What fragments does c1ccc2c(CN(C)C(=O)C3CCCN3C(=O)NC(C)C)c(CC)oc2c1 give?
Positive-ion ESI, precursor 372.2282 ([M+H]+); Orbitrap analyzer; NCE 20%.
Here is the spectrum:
strong (>30%): 159.080 [C11H11O+] 129.102 [C6H13N2O+]
medium (5-30%): 214.155 [C10H20N3O2+] 183.113 [C9H15N2O2+] 70.065 [C4H8N+] 155.118 [C8H15N2O+]
